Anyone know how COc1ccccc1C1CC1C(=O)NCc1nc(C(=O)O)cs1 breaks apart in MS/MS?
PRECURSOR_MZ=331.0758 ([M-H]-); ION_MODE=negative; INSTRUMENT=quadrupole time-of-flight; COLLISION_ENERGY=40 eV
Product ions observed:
strong (>30%): 112.0093 113.0173 [C4H5N2S-]
medium (5-30%): 111.0004 [C4H3N2S-] 125.0170 [C5H5N2S-] 214.0883
weak (<5%): 70.9819 157.0520 165.0117 [C7H5N2OS-] 246.0592 246.0641 287.0856 [C15H15N2O2S-]
